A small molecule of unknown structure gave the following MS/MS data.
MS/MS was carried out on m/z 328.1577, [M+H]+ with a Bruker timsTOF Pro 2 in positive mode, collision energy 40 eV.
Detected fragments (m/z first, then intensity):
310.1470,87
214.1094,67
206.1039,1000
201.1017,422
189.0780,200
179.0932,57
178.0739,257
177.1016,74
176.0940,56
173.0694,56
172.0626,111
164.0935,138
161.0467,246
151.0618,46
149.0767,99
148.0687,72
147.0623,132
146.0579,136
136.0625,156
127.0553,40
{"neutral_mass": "327.1495", "precursor_ion": "C17H19FN5O+", "fragments": "206.1039 C9H12N5O+; 189.0780 C9H9N4O+; 178.0739 C7H8N5O+; 164.0935 C7H10N5+; 161.0467 C7H5N4O+", "formula": "C17H18FN5O", "rdbe": "11", "groups": "alcohol, benzene ring, pyrrolidine, imidazole, pyrimidine, aryl fluoride", "smiles": "CCn1cnc2c(N3CC(O)CC3c3ccc(F)cc3)ncnc21", "name": "1-(9-ethyl-9H-purin-6-yl)-5-(4-fluorophenyl)pyrrolidin-3-ol"}
